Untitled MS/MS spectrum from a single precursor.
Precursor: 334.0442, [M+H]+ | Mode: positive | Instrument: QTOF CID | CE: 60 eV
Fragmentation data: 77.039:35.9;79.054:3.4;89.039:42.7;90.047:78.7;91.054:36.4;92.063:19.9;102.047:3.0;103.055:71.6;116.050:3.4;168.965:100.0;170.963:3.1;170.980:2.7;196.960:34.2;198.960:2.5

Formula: C16H16BrNO2
Name: 2-bromo-N-(2-hydroxy-1-phenylethyl)-3-methylbenzamide
Smiles: N(C(=O)c1cccc(C)c1Br)C(CO)c1ccccc1
